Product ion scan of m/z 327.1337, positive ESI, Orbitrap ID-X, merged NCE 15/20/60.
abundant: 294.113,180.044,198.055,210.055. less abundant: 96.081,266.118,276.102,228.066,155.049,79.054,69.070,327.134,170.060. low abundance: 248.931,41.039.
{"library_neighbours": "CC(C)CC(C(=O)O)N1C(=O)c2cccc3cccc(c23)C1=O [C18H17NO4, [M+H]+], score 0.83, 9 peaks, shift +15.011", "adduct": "[M+H]+", "candidate_formulas": "C18H18N2O4 (-0.7 ppm), C11H18N8O2S (-2.8 ppm), C19H19FN2S (+3.5 ppm), C13H21F3N2O2S (-3.6 ppm), C11H20F6N2S (+3.9 ppm); 27 CHNOPSFCl formulas within 5 ppm", "formula": "C18H18N2O4", "class": "Isoquinolones and derivatives", "name": "scriptaid", "smiles": "O=C(CCCCCN1C(=O)c2cccc3cccc(c23)C1=O)NO"}
